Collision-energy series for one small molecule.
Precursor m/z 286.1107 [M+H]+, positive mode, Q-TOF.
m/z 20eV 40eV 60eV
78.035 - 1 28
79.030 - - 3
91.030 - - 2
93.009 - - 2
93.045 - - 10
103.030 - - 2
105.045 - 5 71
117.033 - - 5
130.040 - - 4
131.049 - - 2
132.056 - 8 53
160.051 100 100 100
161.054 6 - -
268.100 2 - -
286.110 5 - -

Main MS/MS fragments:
160.051 C8H6N3O+, 132.056 C7H6N3+
Candidate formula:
C14H12FN5O
Which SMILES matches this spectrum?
Cc1ccn2ncc(C(=O)NCc3ccc(F)cn3)c2n1
